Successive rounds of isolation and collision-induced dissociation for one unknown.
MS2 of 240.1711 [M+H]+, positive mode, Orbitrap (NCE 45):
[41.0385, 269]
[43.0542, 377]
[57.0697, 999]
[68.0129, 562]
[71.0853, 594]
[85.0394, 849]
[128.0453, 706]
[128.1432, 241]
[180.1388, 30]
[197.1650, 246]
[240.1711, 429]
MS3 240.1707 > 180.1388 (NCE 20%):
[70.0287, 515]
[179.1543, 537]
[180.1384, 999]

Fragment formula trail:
C12H22N3O2+ -(CH4N2O)-> C11H18NO+
Question: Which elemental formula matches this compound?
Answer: C12H21N3O2
Question: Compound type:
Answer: Organoheterocyclic compounds > Diazines > Pyrimidines and pyrimidine derivatives
Question: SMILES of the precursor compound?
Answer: CCCCCCCCNc1cc(=O)[nH]c(=O)[nH]1
